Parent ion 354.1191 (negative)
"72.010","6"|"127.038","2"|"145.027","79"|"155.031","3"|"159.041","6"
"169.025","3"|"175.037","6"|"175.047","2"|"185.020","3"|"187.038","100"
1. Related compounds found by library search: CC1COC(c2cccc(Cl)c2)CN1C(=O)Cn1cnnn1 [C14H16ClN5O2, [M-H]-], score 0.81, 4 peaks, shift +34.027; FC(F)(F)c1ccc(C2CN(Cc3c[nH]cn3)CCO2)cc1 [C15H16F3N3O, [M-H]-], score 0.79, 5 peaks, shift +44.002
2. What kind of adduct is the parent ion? [M-H]-
3. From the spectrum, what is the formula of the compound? C15H16F3N5O2
4. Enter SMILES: CC1COC(c2cccc(C(F)(F)F)c2)CN1C(=O)Cn1cnnn1
5. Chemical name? 1-{5-methyl-2-[3-(trifluoromethyl)phenyl]morpholin-4-yl}-2-(1H-1,2,3,4-tetrazol-1-yl)ethan-1-one
6. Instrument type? Bruker timsTOF Pro 2
7. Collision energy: 40 eV
8. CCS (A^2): 185.5
